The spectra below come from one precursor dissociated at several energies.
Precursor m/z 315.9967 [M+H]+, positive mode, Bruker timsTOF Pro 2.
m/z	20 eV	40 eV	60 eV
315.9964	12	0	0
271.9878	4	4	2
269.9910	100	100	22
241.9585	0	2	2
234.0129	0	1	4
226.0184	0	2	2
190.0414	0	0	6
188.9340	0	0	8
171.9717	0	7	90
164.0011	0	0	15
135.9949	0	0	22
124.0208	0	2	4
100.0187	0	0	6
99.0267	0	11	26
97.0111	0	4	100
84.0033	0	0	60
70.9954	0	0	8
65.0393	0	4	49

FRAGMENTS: 269.9910 C12H10Cl2NS+
FORMULA: C13H11Cl2NO2S
NAME: 2-[2-(2,6-dichlorophenyl)-1,3-thiazol-4-yl]-2-methylpropanoic acid
SMILES: CC(C)(C(=O)O)c1csc(-c2c(Cl)cccc2Cl)n1
